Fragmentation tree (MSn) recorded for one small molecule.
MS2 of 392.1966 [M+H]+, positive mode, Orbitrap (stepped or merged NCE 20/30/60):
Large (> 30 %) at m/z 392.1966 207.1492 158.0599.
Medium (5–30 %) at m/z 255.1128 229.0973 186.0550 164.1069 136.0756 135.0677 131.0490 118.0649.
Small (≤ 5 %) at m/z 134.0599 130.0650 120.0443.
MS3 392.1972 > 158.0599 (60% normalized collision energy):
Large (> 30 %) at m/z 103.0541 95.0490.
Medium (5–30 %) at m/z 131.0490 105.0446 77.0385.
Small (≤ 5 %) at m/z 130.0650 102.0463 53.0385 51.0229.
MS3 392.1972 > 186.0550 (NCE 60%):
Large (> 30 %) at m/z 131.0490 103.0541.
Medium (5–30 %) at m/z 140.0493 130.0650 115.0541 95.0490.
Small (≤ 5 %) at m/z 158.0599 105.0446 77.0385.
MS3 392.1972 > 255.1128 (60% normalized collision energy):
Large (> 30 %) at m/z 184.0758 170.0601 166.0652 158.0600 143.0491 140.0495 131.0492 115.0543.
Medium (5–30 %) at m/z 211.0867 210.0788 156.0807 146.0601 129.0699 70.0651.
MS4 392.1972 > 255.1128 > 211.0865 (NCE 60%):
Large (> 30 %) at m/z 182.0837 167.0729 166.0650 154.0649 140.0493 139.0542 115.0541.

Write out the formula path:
C23H26N3O3+ -(C13H18N2O2)-> C10H8NO+
C23H26N3O3+ -(C12H18N2O)-> C11H8NO2+
C23H26N3O3+ -(C8H11NO)-> C15H15N2O2+ -(C2H4O)-> C13H11N2O+
What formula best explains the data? C23H25N3O3
Which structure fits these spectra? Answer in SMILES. CCOc1ccccc1N1CCN(C(=O)Cc2cc3ccccc3c(=O)[nH]2)CC1
